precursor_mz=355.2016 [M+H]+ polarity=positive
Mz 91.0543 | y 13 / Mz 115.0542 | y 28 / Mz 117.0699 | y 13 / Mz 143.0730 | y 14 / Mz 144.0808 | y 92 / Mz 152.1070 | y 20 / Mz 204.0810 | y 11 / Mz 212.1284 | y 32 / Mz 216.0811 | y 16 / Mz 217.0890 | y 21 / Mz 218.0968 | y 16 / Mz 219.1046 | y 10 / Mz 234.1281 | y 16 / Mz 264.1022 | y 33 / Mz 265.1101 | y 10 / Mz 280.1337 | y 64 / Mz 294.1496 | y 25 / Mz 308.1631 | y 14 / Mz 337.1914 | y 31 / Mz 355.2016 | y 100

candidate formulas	C21H26N2O3 (-0.1 ppm), C12H28FN6O3P (-0.4 ppm), C13H30N4O5S (+1.8 ppm); 21 CHNOPSFCl formulas within 5 ppm
formula	C21H26N2O3
fragments	337.1914 C21H25N2O2+, 280.1337 C18H18NO2+, 264.1022 C17H14NO2+, 212.1284 C11H18NO3+, 144.0808 C10H10N+
smiles	CCC12CCCN3CCc4c(n(c5ccccc45)C(O)(C(=O)OC)C1)C32
name	vincamine
main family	Apocynaceae
instrument	Orbitrap ID-X, MSn scans merged into one pseudo-MS2
collision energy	merged NCE 20/40/45/60
